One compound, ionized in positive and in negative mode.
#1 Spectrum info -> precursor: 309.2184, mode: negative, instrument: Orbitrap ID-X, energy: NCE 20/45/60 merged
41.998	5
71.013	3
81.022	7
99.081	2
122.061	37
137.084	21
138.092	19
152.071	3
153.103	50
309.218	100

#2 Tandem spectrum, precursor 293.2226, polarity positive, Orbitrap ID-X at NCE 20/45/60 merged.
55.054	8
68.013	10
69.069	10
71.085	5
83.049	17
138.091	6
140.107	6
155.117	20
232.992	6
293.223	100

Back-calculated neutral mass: 310.2257 from 309.2184 as [M-H]-, 310.2259 from 293.2226 as [M+H-H2O]+.
MolecularFormula: C17H30N2O3. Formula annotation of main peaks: from the [M+H-H2O]+ precursor, 155.117 C8H15N2O+; 83.049 C5H7O+; 69.069 C5H9+; 68.013 C3H2NO+; 55.054 C4H7+. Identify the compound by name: N'-(5,5-dimethyl-3-oxocyclohex-1-en-1-yl)-4-hydroxynonanehydrazide. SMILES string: CCCCCC(O)CCC(=O)NNC1=CC(=O)CC(C)(C)C1.
